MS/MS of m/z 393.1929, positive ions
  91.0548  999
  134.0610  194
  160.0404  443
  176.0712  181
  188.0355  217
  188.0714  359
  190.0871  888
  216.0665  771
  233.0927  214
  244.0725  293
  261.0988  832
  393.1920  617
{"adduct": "[M+H]+", "candidate_formulas": "C16H29ClF4N2O2 (+0.6 ppm), C22H24N4O3 (+2.0 ppm), C21H29ClN2O3 (-2.7 ppm), C15H29FN6OS2 (+7.1 ppm), C16H29FN4O4S (-9.5 ppm); 92 CHNOPSFCl formulas within 10 ppm", "formula": "C22H24N4O3", "smiles": "CCC(Cc1ccccc1)NC(=O)c1nnn(-c2ccc3c(c2)OCCO3)c1C", "instrument": "Bruker timsTOF Pro 2", "collision_energy": "20/40/60 eV combined", "ccs": "199.1"}
